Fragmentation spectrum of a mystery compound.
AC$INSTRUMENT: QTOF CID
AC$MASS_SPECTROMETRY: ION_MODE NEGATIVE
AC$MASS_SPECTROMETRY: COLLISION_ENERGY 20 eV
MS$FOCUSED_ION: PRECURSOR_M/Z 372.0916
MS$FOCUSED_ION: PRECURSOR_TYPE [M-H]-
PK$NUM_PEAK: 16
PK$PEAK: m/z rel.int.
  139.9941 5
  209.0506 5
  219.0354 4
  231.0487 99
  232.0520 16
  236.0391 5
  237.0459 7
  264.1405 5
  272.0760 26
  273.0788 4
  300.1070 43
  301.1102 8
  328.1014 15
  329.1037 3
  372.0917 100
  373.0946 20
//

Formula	C19H19NO5S
Smiles	C1(C(=O)O)CCCN1C(=O)c1ccc(S(=O)(=O)Cc2ccccc2)cc1
